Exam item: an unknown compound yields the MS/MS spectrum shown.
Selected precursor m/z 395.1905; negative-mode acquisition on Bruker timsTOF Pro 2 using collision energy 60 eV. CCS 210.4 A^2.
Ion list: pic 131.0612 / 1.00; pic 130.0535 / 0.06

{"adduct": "[M+HCOO]-", "neutral_mass": "350.1918", "formula": "C18H24F2N4O", "smiles": "Cc1nc2ccccc2n1CCNC(=O)C1CCN(CC(F)F)CC1", "name": "1-(2,2-difluoroethyl)-N-[2-(2-methyl-1H-1,3-benzodiazol-1-yl)ethyl]piperidine-4-carboxamide"}
